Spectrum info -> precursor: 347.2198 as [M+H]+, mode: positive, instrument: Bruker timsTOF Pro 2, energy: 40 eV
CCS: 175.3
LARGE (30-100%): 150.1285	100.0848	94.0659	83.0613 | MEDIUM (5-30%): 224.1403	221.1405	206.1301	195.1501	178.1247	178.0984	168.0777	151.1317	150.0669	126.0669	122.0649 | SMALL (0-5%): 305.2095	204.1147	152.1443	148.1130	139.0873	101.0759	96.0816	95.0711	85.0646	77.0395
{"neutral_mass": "346.2117", "candidate_formulas": "C14H27FN6O3 (-1.0 ppm), C17H26N6O2 (+2.3 ppm), C18H35O2PS (+8.6 ppm); 28 CHNOPSFCl formulas within 10 ppm", "formula": "C17H26N6O2", "fragments": "224.1403 C11H18N3O2+; 206.1301 C11H16N3O+; 168.0777 C7H10N3O2+; 126.0669 C5H8N3O+; 83.0613 C4H7N2+", "smiles": "C(C)(C)Cn1nnc2c1CC(c1nc(CCN(C)C(C)=O)no1)CC2"}
